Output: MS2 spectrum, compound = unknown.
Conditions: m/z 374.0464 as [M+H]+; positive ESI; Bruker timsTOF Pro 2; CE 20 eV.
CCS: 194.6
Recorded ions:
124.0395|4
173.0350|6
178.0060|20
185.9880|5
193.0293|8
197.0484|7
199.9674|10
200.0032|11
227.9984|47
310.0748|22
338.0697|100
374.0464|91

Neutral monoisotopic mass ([M+H]+): 374.0464 - 1.0073 = 373.0391 Da
Filtering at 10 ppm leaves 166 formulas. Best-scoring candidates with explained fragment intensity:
C13H10ClF2N5O4 +0.5 ppm, 97%
C15H16ClNO6S +1.2 ppm, 97%
C18H13Cl2N3O2 +1.7 ppm, 100%
C17H13ClN3O3P +2.2 ppm, 100%
Fragment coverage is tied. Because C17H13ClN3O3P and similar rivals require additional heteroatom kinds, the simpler C18H13Cl2N3O2 is chosen (+1.7 ppm; RDBE 13).
With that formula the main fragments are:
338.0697 C18H13ClN3O2+, loss of hydrogen chloride (ClH)
310.0748 C17H13ClN3O+, loss of CHClO
227.9984 C10H8Cl2NO+, loss of C8H6N2O
200.0032 C9H8Cl2N+, loss of C9H6N2O2
199.9674 C8H4Cl2NO+, loss of C10H10N2O
178.0060 C9H5ClNO+, loss of C9H9ClN2O
173.0350 C9H5N2O2+, loss of C9H9Cl2N
Bond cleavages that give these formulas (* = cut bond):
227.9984 *C(=O)N1CCCc2cc(Cl)cc(Cl)c21
200.0032 *N1CCCc2cc(Cl)cc(Cl)c21
173.0350 *C(=O)c1cc(-c2cccnc2)on1
ID: O=C(c1cc(-c2cccnc2)on1)N1CCCc2cc(Cl)cc(Cl)c21  FORMULA: C18H13Cl2N3O2
